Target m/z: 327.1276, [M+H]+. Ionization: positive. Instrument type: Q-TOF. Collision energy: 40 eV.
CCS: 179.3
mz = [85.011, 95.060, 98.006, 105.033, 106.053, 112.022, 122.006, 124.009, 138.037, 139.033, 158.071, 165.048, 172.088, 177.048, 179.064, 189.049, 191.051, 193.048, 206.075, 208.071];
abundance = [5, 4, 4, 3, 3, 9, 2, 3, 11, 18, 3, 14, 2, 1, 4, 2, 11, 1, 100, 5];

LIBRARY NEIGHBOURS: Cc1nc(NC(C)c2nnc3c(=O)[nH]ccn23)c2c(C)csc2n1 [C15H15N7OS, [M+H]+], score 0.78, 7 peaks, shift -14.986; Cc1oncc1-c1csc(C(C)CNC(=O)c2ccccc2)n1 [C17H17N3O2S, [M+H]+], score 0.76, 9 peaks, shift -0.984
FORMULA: C17H18N4OS
GROUPS: amide; benzene ring; pyrazole; thiazole
SMILES: Cn1cc(-c2csc(C(C)(C)NC(=O)c3ccccc3)n2)cn1
